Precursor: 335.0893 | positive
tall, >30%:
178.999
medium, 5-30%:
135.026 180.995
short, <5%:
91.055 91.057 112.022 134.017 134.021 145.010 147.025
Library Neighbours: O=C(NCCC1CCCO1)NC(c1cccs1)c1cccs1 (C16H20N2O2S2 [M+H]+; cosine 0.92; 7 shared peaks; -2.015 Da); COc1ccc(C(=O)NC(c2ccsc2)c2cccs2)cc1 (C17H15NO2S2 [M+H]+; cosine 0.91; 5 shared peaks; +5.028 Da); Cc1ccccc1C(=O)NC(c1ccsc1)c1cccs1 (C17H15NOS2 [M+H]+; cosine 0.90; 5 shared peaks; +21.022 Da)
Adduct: [M+H]+
Formula: C16H18N2O2S2
Smiles: O=C(NC(c1cccs1)c1cccs1)NC1CC2CCC1O2
Instrument: Bruker timsTOF Pro 2
Collision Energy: 20/40/60 eV combined
Ccs: 173.5
